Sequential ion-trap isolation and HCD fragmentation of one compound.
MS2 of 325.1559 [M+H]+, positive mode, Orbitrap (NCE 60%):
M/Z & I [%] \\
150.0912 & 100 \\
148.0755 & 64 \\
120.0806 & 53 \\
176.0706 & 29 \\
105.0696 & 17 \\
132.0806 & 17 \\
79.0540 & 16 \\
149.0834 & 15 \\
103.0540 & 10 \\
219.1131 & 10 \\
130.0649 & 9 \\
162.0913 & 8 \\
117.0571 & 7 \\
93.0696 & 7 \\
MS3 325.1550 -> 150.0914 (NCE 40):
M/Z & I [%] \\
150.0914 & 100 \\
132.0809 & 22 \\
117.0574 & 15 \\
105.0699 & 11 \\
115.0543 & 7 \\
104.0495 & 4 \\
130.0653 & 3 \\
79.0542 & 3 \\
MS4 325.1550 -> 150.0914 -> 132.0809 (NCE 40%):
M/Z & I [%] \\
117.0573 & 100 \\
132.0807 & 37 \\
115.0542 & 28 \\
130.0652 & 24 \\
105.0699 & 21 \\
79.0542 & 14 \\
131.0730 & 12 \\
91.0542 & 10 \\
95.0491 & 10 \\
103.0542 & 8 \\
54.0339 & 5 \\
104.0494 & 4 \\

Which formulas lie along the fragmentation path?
C19H21N2O3+ -(C10H9NO2)-> C9H12NO+ -(H2O)-> C9H10N+
FORMULA: C19H20N2O3
SMILES: O=C(c1cc(=O)[nH]c2c1CCCC2)N1CCOc2ccccc2C1
